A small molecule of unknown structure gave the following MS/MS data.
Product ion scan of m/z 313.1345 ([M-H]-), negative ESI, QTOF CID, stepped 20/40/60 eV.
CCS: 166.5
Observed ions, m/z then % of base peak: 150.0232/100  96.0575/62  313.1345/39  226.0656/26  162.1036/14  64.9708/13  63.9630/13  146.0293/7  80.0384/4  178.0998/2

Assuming [M-H]-, subtracting the adduct gives 313.1345 + 1.0073 = 314.1418 Da for the neutral.
Of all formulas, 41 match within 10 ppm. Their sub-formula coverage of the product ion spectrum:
C11H16F2N8O +0.8 ppm, 89%
C13H22N4O3S +1.6 ppm, 100%
C11H27N2O4PS -3.6 ppm, 100%
Equal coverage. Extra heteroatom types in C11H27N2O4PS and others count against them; C13H22N4O3S stands (+1.6 ppm, RDBE 5).
Sub-formulas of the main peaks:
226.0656 C9H12N3O2S-, loss of morpholine (C4H9NO)
162.1036 C9H12N3-, loss of C4H9NO3S
150.0232 C4H8NO3S-, loss of C9H13N3
146.0293 C5H8NO2S-, loss of C8H13N3O
96.0575 C4H6N3-, loss of C9H15NO3S
64.9708 HO2S-, loss of C13H20N4O
63.9630 O2S-, loss of C13H21N4O
Matched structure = 4-({1-[(1H-imidazol-2-yl)methyl]piperidin-3-yl}sulfonyl)morpholine, C13H22N4O3S, O=S(=O)(C1CCCN(Cc2ncc[nH]2)C1)N1CCOCC1
